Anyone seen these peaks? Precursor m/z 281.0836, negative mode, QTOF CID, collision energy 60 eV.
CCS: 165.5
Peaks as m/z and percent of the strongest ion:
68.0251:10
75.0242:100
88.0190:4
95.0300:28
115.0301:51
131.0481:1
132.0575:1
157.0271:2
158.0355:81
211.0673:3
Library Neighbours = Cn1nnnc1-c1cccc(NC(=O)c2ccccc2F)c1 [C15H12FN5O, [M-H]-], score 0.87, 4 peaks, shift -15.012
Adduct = [M-H]-
Neutral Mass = 282.0917
Formula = C15H11FN4O
Fragments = 95.0300 C6H4F-; 88.0190 C6H2N-; 75.0242 C6H3-; 68.0251 C2H2N3-
Rdbe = 12
Groups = amide, benzene ring, aryl fluoride
Smiles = O=C(Nc1cccc(-n2cnnc2)c1)c1cccc(F)c1
